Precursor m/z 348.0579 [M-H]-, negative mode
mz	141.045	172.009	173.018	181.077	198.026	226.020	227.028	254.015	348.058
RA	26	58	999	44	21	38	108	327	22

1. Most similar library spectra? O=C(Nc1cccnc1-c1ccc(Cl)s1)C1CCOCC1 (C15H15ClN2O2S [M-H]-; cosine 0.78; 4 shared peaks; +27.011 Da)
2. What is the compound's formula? C16H16ClN3O2S
3. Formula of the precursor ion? C16H15ClN3O2S-
4. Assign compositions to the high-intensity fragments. 173.018 C9H5N2S-
5. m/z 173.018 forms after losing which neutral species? C7H10ClNO2
6. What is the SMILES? c1(-c2ccc(Cl)s2)ncccc1NC(=O)C1CC(=O)N(CC)C1
7. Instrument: Bruker timsTOF Pro 2
8. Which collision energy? 40 eV
9. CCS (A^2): 192.0
